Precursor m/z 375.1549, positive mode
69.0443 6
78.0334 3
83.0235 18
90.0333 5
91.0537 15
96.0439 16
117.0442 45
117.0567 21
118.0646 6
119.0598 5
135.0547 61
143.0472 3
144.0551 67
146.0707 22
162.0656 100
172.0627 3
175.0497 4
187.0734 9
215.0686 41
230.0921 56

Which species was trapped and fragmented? [M+H]+. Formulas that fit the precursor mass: C13H23FN8S2 (+1.4 ppm), C16H23FN2O7 (-3.5 ppm), C20H18N6O2 (-4.0 ppm); 53 CHNOPSFCl formulas within 5 ppm. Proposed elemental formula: C20H18N6O2. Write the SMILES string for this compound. COc1cccc(-c2cc(NC(=O)c3cccc(-n4cccn4)n3)n(C)n2)c1. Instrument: Orbitrap ID-X. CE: NCE 60.
